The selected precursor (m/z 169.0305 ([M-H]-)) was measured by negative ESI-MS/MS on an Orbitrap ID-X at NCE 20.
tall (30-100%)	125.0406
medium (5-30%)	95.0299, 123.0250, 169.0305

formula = C8H7FO3
precursor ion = C8H6FO3-
neutral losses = CO2 (carbon dioxide) to 125.0406, CH2O2 (formic acid (or H2O + CO)) to 123.0250
name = 4-Fluoromandelic acid
smiles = O=C(O)C(O)c1ccc(F)cc1
